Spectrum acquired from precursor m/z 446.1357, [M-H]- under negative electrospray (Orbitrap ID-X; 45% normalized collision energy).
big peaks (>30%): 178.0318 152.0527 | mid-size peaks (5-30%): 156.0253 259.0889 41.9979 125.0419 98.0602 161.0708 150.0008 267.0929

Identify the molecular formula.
C22H23F2N3O3S
Any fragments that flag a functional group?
41.9979 = cyanate
What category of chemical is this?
Benzenoids > Benzene and substituted derivatives > Benzoyl derivatives
SMILES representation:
NC(=O)c1c(NC(=O)C2CCCN(C(=O)c3cc(F)cc(F)c3)C2)sc2c1CCCC2
Structure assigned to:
N-(3-carbamoyl-4,5,6,7-tetrahydro-1-benzothiophen-2-yl)-1-(3,5-difluorobenzoyl)piperidine-3-carboxamide
